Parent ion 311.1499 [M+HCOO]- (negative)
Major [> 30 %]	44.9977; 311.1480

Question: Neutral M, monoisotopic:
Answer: 266.1518
Question: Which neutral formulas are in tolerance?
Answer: C13H24F2OS (+0.4 ppm), C15H22O4 (-0.4 ppm), C8H22N6O2S (-3.0 ppm), C9H23N4O3P (+3.5 ppm), C16H23FS (+4.7 ppm); 7 CHNOPSFCl formulas within 5 ppm
Question: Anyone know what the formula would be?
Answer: C15H22O4
Question: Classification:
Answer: Prenol lipids / Terpene lactones
Question: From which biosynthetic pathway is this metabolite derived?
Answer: Terpenoids > Sesquiterpenoids
Question: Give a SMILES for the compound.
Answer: CC1=C2C3OC(=O)C(C)C3(O)CCC2(C)CCC1O
Question: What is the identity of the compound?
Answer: (3R,3aR,5aR,8R,9bS)-3a,8-dihydroxy-3,5a,9-trimethyl-3a,4,5,5a,6,7,8,9b-octahydronaphtho[1,2-b]furan-2(3H)-one
Question: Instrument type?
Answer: Orbitrap ID-X
Question: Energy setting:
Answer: NCE 15/20/60 merged
